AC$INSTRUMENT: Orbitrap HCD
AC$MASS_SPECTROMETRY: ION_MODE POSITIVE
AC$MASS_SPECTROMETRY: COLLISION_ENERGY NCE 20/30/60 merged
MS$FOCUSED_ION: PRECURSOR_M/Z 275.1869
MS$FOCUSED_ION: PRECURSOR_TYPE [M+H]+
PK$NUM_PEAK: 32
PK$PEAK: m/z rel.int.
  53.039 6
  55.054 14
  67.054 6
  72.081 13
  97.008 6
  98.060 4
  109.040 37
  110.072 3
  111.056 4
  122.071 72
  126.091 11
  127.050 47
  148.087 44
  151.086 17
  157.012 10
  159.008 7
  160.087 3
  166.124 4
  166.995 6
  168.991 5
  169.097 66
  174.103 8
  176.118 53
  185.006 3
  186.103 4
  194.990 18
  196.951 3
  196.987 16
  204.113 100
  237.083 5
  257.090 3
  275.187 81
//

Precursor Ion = C15H23N4O+
Fragments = 204.113 C11H14N3O+, 176.118 C10H14N3+, 151.086 C8H11N2O+, 148.087 C8H10N3+, 126.091 C7H12NO+, 122.071 C6H8N3+, 72.081 C4H10N+, 55.054 C4H7+
Neutral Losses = C4H9N (pyrrolidine) to 204.113
Formula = C15H22N4O
Rdbe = 7
Groups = amide, aniline nitrogen, piperidine, pyrrolidine, pyrimidine
Smiles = Cc1ccnc(N2CCC(C(=O)N3CCCC3)CC2)n1
